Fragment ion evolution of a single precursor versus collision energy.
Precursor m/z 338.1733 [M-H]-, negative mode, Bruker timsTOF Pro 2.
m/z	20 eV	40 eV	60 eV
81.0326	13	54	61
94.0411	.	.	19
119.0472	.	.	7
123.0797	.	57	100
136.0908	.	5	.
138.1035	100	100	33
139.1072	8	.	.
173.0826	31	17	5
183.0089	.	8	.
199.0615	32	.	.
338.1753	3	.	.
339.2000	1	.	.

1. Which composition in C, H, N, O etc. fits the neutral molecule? C17H21N7O
2. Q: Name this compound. 3-(1-methyl-3-propyl-1H-pyrazol-5-yl)-1-{1-[(pyridin-4-yl)methyl]-1H-pyrazol-3-yl}urea
3. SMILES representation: CCCc1cc(NC(=O)Nc2ccn(Cc3ccncc3)n2)n(C)n1
